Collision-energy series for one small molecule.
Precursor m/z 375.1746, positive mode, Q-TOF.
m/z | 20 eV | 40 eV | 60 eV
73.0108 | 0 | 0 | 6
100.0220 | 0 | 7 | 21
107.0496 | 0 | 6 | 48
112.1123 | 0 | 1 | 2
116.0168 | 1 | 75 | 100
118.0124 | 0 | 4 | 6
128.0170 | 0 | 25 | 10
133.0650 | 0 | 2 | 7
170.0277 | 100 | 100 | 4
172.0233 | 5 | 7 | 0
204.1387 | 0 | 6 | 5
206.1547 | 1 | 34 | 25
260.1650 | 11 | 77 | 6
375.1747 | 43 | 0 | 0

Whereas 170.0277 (C7H8NO2S+) is the most intense fragment under gentle conditions, 116.0168 (C4H6NOS+) prevails under harsh ones.
ADDUCT	[M+H]+
FRAGMENTS	260.1650 C16H22NO2+, 206.1547 C13H20NO+, 170.0277 C7H8NO2S+, 128.0170 C5H6NOS+, 116.0168 C4H6NOS+, 107.0496 C7H7O+, 100.0220 C4H6NS+
FORMULA	C20H26N2O3S
SMILES	Cc1csc(=O)n1CCC(=O)N1CCC(CCc2ccc(O)cc2)CC1
